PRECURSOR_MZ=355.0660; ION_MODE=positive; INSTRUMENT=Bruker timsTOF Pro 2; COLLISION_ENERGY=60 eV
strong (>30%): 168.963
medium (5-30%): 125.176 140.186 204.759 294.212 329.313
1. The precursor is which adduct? [M+H]+
2. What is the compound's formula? C15H19BrN2O3
3. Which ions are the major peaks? 168.963 C7H6Br+
4. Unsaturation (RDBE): 7
5. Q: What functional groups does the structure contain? amide, alcohol, benzene ring, piperidine, aryl bromide
6. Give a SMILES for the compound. Cc1cc(Br)cc(C(=O)N2CCCC(O)(CC(N)=O)C2)c1
